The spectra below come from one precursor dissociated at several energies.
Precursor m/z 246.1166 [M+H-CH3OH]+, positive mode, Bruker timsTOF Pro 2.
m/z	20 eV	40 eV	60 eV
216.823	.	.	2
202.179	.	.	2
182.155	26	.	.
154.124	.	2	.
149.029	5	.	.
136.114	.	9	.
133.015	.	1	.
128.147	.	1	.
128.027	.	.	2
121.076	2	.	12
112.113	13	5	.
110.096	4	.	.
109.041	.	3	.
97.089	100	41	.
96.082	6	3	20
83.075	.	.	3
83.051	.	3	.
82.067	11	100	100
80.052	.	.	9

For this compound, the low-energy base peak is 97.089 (C6H11N+) and the high-energy base peak is 82.067 (C5H8N+).
What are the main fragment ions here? 112.113 C7H14N+; 97.089 C6H11N+; 96.082 C6H10N+; 82.067 C5H8N+. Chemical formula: C12H23NO4S. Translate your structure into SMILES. COC1(C)CCCN(S(=O)(=O)CC2CCOC2)C1. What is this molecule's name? 3-methoxy-3-methyl-1-[(oxolan-3-yl)methanesulfonyl]piperidine.
